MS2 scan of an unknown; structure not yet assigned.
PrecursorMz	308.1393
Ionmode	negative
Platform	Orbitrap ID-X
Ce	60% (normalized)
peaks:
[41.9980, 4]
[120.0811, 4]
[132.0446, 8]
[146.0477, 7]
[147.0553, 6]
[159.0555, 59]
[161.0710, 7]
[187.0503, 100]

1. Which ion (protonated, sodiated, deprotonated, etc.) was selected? [M-H]-
2. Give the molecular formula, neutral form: C18H19N3O2
3. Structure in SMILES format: Cc1ccc(NC(=O)Cn2c(C)cc(C)c(C#N)c2=O)cc1C
